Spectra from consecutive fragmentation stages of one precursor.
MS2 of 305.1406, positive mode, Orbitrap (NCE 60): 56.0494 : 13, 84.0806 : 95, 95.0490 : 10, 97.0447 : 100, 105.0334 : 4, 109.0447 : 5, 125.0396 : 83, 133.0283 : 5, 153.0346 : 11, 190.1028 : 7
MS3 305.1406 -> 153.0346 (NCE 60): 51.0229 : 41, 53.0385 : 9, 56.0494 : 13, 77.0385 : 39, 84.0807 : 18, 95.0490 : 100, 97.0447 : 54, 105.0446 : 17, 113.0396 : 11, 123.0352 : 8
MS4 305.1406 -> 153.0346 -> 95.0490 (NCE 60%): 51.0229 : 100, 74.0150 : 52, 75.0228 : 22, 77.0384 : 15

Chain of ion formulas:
C15H18FN4O2+ -(C7H12N4)-> C8H6FO2+
{"adduct": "[M+H]+", "formula": "C15H17FN4O2", "smiles": "O=C(O)C(c1ccccc1F)N1CCCC(n2cncn2)C1"}
